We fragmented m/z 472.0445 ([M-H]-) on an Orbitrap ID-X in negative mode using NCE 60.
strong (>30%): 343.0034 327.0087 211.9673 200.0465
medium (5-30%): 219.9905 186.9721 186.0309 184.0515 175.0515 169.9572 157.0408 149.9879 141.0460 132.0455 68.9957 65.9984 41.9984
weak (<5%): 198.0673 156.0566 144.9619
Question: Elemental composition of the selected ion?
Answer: C20H15Cl2F3N3O3-
Question: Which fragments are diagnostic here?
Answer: 41.9984 = cyanate
Question: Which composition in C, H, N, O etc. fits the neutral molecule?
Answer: C20H16Cl2F3N3O3
Question: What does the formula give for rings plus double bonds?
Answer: 12
Question: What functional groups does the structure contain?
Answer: amide; benzene ring; trifluoromethyl; aryl chloride
Question: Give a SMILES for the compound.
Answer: c1(Cl)cc(Cl)cc(C2(C(F)(F)F)CC(c3ccc(C(=O)NC=NOC)c(C)c3)=NO2)c1
Question: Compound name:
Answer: Fluxametamide
